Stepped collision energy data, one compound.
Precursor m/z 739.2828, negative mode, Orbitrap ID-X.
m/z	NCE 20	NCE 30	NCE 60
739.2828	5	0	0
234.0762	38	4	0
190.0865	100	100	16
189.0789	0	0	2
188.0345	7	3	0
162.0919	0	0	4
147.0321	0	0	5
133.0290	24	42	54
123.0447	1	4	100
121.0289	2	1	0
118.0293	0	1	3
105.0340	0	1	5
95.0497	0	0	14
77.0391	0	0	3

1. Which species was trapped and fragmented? [M-H]-
2. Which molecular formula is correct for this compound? C37H48N4O8S2
3. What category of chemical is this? Amino acids, peptides, and analogues
4. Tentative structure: CCCCC1(CCCC)CN(c2ccccc2)c2cc(SC)c(OCC(=O)NC(C(=O)NC(CC)C(=O)O)c3ccc(O)cc3)cc2S(=O)(=O)N1
5. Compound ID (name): Odevixibat
